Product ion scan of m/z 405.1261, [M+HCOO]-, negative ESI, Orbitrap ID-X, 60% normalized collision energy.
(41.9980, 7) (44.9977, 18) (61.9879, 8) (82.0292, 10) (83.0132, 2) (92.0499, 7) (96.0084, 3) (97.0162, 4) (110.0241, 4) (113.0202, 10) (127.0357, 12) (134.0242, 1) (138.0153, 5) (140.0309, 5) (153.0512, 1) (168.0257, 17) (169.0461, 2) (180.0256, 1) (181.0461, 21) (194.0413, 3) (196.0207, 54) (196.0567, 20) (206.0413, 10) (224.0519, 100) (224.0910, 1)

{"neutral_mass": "360.1285", "formula": "C19H18F2N2O3", "fragments": "92.0499 C6H6N-, 82.0292 C4H4NO-, 41.9980 CNO-", "smiles": "COc1ccc(N2CC(C(=O)NCc3cc(F)cc(F)c3)CC2=O)cc1"}
